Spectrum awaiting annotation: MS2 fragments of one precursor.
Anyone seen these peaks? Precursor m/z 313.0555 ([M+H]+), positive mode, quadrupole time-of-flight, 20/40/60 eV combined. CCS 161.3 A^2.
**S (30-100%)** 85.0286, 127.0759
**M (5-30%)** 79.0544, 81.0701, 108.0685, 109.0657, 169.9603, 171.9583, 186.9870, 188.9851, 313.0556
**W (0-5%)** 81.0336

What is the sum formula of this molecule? C13H17BrN2O2. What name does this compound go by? N-(5-bromo-4-methylpyridin-2-yl)-3-(oxolan-2-yl)propanamide. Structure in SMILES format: Cc1cc(NC(=O)CCC2CCCO2)ncc1Br.
